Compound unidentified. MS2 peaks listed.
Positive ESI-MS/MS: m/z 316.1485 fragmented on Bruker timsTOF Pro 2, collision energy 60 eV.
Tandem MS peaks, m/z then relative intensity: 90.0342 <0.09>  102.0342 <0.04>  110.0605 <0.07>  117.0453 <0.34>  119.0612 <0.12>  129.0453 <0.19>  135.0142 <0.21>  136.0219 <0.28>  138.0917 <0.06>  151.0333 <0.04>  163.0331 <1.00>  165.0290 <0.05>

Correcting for [M+H]+, the parent compound comes out at 316.1485 - 1.0073 = 315.1412 Da.
At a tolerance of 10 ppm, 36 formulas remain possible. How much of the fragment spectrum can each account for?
C14H22FN3O2S -1.4 ppm, 90%
C17H21N3OS +2.2 ppm, 98%
C16H23ClFNO2 +3.5 ppm, 50%
C15H23FNO3P +4.0 ppm, 50%
C10H18FN9S +7.1 ppm, 93%
Formula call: C17H21N3OS | +2.2 ppm | RDBE 9
Diagnostic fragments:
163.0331 C8H7N2S+, loss of C9H15NO
136.0219 C7H6NS+, loss of C10H16N2O
135.0142 C7H5NS+, loss of C10H17N2O
119.0612 C7H7N2+, loss of C10H15NOS
90.0342 C6H4N+, loss of C11H18N2OS
These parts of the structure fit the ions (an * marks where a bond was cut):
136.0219 *c1snc2ccccc12
135.0142 *c1snc2ccccc12
Taken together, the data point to O=C(NC1CCN(c2snc3ccccc23)CC1)C1CCC1 (C17H21N3OS).
